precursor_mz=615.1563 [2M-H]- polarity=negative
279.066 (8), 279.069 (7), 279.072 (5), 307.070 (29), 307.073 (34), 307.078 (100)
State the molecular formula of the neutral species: C15H9FN6O. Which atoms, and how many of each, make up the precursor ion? C30H17F2N12O2-. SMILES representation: Fc1ccc(-n2cnnn2)cc1NC(=O)c1ccc(C#N)cc1. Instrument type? Bruker timsTOF Pro 2. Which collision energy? 20 eV. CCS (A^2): 234.3.
